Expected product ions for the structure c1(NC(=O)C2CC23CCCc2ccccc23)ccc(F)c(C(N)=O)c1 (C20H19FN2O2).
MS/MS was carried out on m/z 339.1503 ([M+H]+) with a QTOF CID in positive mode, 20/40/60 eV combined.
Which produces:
peak 91.055 0.31 C7H7+, peak 115.055 0.19 C9H7+, peak 117.070 0.22 C9H9+
peak 128.062 0.42 C10H8+, peak 129.070 0.44 C10H9+, peak 141.070 0.24 C11H9+
peak 143.086 0.31, peak 152.062 0.15 C12H8+, peak 155.086 0.17 C12H11+
peak 157.065 0.57, peak 157.102 0.19, peak 167.086 0.27 C13H11+
peak 185.097 0.36, peak 194.062 0.27 C10H9FNO2+, peak 322.124 0.65 C20H17FNO2+
peak 339.150 1.00 C20H20FN2O2+
Ion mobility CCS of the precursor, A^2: 192.1
